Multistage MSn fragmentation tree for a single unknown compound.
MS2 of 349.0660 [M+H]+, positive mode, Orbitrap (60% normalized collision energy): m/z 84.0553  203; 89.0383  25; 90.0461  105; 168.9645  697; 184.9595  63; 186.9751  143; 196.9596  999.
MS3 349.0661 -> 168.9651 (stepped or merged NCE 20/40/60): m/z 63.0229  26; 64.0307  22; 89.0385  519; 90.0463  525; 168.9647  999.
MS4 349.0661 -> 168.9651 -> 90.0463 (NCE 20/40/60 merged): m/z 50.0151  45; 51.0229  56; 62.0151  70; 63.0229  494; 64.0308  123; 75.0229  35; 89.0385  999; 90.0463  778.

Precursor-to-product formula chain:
C15H18BrN4O+ -(C8H12N4O)-> C7H6Br+ -(Br)-> C7H6+
formula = C15H17BrN4O
smiles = c1(Br)ccc(C)c(C(=O)N2CCCC2c2nncn2C)c1
